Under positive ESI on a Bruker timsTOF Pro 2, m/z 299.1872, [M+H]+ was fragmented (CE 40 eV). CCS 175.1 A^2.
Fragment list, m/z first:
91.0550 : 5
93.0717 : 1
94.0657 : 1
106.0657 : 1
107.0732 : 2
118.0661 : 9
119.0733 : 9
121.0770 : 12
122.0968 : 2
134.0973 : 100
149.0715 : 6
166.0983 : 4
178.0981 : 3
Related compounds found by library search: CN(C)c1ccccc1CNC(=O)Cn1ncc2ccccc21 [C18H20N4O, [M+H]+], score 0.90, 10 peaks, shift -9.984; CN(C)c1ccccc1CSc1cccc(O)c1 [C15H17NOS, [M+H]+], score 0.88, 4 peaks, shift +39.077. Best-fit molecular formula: C17H22N4O. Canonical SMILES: CN(C)c1ccccc1CNC(=O)C1CCn2cncc2C1.
